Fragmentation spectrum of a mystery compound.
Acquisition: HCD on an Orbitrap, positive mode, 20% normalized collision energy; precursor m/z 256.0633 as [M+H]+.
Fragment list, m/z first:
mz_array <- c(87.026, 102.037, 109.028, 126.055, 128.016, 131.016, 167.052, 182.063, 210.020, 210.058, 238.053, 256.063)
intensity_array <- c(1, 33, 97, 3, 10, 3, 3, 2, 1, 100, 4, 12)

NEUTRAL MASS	255.0565
FORMULA	C11H13NO4S
SMILES	Cc1ccoc1C(=O)NC1(C(=O)O)CCSC1
